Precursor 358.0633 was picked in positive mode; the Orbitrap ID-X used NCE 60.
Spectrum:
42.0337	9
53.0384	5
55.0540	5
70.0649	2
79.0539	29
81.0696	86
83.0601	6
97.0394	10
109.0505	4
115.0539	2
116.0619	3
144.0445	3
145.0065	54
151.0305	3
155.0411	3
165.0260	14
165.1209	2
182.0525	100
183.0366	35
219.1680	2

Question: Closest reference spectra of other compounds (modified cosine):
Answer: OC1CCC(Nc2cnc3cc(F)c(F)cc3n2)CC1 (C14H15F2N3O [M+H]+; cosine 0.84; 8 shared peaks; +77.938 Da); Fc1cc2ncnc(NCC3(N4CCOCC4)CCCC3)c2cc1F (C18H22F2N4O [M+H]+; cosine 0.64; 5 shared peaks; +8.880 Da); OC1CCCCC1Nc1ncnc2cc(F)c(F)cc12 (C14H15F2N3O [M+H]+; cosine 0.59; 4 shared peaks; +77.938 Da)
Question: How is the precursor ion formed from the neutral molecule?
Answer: [M+H]+
Question: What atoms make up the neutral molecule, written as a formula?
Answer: C14H16ClN3O4S
Question: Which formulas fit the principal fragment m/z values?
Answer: 42.0337 C2H4N+
Question: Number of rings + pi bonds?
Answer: 8
Question: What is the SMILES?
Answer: Cn1cc(S(=O)(=O)NCC(Cc2cccc(Cl)c2)C(=O)O)cn1
